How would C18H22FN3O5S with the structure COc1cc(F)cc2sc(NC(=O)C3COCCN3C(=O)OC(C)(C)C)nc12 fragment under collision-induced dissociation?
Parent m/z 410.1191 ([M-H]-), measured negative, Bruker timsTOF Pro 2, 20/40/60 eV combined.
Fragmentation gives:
180.988 4 C7H2FN2OS-
181.997 13
182.980 5
197.019 14 C8H6FN2OS-
198.005 10
207.004 4 C9H4FN2OS-
208.983 24 C8H2FN2O2S-
292.057 3 C13H11FN3O2S-
310.068 42 C13H13FN3O3S-
321.022 3
336.047 27 C14H11FN3O4S-
410.120 100 C18H21FN3O5S-
Ion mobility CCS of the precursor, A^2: 197.7
